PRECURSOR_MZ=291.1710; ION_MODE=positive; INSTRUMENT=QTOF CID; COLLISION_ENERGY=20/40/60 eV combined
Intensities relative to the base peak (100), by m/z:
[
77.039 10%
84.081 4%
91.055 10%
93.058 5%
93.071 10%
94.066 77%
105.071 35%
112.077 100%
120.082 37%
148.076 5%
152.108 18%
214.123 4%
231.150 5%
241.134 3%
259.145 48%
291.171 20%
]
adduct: [M+H]+
formula: C16H22N2O3
smiles: COCc1ccccc1CNC(=O)C1CC2OCCC2N1
